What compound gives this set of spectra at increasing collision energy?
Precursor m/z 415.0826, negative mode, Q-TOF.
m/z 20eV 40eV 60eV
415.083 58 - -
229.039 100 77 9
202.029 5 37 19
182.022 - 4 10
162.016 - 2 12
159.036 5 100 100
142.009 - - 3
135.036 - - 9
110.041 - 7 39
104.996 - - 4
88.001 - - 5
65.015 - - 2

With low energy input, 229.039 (C10H5F4N2-) is the prominent product ion; with high energy input, 159.036 (C9H4FN2-) is.
ADDUCT	[M-H]-
FORMULA	C20H12F4N4O2
SMILES	O=C(Nc1ccc(-c2cnco2)cc1)c1cnn(-c2ccc(F)cc2)c1C(F)(F)F
